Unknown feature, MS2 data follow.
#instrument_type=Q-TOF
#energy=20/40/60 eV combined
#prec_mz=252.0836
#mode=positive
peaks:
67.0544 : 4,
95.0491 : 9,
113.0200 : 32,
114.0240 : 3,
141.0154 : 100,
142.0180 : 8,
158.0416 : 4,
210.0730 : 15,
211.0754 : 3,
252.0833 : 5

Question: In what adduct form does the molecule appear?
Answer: [M+H-CH3OH]+
Question: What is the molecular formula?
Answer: C14H15F2NO3
Question: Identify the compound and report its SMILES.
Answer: COC(=O)CC(NC(=O)c1ccc(F)cc1F)C1CC1
Question: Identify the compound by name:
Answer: methyl 3-cyclopropyl-3-[(2,4-difluorophenyl)formamido]propanoate
